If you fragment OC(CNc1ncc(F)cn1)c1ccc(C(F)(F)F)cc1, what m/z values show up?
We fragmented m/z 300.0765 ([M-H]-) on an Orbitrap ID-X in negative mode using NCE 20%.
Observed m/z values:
high, over 30% | 154.041, 300.076
mid, 5 to 30% | 175.037, 174.029, 145.026
low, up to 5% | 189.016, 112.031
